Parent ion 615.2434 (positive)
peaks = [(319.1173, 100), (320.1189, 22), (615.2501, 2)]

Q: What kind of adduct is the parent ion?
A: [2M+Na]+
Q: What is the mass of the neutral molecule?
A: 296.1273
Q: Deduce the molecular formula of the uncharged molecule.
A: C16H16N4O2
Q: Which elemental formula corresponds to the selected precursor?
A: C32H32N8NaO4+
Q: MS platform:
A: Bruker timsTOF Pro 2
Q: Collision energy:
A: 20 eV
Q: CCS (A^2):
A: 239.1
